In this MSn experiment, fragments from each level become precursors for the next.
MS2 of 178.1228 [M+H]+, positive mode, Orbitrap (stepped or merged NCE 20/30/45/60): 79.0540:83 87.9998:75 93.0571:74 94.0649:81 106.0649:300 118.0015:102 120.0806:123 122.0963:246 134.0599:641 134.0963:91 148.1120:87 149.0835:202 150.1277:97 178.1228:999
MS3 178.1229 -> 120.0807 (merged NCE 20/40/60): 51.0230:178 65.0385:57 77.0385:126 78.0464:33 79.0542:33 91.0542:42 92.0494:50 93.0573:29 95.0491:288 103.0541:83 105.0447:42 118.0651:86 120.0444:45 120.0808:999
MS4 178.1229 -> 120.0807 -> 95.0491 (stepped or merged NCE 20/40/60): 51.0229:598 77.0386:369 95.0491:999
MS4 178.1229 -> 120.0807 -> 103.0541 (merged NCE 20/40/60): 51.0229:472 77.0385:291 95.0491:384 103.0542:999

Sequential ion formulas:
C11H16NO+ -(C3H6O)-> C8H10N+ -(H3N)-> C8H7+
Q: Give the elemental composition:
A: C11H15NO
Q: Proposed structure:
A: CCN(CC)c1ccc(C=O)cc1
Q: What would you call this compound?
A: 4-(Diethylamino)benzaldehyde
